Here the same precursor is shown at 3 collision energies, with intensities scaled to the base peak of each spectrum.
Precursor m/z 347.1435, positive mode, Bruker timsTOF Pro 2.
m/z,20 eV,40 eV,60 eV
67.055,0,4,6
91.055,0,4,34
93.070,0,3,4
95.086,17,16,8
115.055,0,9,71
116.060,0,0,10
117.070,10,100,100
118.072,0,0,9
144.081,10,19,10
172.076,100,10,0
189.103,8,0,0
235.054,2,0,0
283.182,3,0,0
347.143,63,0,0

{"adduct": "[M+H]+", "fragments": "172.076 C11H10NO+; 144.081 C10H10N+; 95.086 C7H11+; 91.055 C7H7+", "formula": "C18H22N2O3S", "smiles": "c1cc(C)ccc1-c1nc(CNS(=O)(=O)C2CC3CCCC32)co1"}
